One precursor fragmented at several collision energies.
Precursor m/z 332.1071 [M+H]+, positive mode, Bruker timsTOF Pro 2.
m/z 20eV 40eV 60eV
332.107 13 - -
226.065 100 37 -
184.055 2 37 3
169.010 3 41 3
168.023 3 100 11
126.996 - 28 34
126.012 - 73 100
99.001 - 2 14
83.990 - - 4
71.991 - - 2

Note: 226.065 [C9H12N3O2S+] is the top peak at low CE, replaced by 126.012 [C4H4N3S+] once the energy is high.
fragments	226.065 C9H12N3O2S+; 184.055 C7H10N3OS+; 168.023 C6H6N3OS+; 126.996 C4H3N2OS+; 126.012 C4H4N3S+; 99.001 C3H3N2S+
formula	C16H17N3O3S
smiles	CC(=O)Nc1nc(C(=O)N2Cc3ccccc3OCC2C)cs1
